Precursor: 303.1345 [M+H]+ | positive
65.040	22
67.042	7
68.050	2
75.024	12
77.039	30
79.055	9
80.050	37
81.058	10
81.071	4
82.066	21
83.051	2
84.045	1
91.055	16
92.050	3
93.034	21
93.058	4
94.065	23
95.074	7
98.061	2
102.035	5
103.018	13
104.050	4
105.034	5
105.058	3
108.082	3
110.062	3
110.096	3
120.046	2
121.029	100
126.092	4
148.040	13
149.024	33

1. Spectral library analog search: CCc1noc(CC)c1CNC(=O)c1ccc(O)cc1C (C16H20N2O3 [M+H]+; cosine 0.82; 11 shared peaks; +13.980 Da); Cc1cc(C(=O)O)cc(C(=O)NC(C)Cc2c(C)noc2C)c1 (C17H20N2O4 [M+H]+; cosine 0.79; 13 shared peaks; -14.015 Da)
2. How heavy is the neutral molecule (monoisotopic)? 302.1267
3. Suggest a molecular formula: C16H18N2O4
4. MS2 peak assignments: 149.024 C8H5O3+; 121.029 C7H5O2+; 94.065 C6H8N+; 93.034 C6H5O+; 91.055 C7H7+; 82.066 C5H8N+; 80.050 C5H6N+; 77.039 C6H5+
5. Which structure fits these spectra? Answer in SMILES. CCc1noc(CC)c1CNC(=O)c1cccc(C(=O)O)c1
6. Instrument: Bruker timsTOF Pro 2
7. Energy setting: 60 eV
8. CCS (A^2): 175.7
